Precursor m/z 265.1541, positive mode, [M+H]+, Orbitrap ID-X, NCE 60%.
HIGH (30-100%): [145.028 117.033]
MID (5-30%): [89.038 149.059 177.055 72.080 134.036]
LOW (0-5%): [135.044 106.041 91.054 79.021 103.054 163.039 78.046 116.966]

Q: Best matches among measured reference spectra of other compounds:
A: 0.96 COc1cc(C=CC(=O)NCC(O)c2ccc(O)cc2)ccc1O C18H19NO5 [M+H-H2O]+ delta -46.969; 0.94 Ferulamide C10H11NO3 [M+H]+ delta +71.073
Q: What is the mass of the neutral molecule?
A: 264.1474
Q: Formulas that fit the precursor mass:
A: C9H21ClN6O (+1.1 ppm), C14H20N2O3 (-2.2 ppm), C7H17FN8O2 (+3.7 ppm), C14H23ClF2 (+4.5 ppm); 7 CHNOPSFCl formulas within 5 ppm
Q: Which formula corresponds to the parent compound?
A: C14H20N2O3
Q: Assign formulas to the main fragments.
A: 145.028 C9H5O2+; 117.033 C8H5O+; 89.038 C7H5+
Q: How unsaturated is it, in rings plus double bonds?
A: 6
Q: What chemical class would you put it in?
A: Phenylpropanoids and polyketides > Cinnamic acids and derivatives
Q: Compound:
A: Feruloylputrescine
Q: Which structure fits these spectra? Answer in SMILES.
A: COc1cc(C=CC(=O)NCCCCN)ccc1O
Q: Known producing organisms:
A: Solanum tuberosum, Nicotiana tabacum
